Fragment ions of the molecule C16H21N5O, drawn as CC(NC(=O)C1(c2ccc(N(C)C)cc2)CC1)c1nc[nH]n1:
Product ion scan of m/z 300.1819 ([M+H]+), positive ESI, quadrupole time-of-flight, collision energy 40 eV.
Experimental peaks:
mz:91.0553 int:3 (C7H7+)
mz:115.0552 int:3 (C9H7+)
mz:116.0628 int:3 (C9H8+)
mz:117.0640 int:7
mz:118.0664 int:12 (C8H8N+)
mz:130.0663 int:9 (C9H8N+)
mz:131.0740 int:13 (C9H9N+)
mz:132.0816 int:17 (C9H10N+)
mz:144.0818 int:31 (C10H10N+)
mz:145.0895 int:41 (C10H11N+)
mz:158.0977 int:10 (C11H12N+)
mz:159.1045 int:7 (C11H13N+)
mz:160.1126 int:100 (C11H14N+)
Collision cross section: 175.4
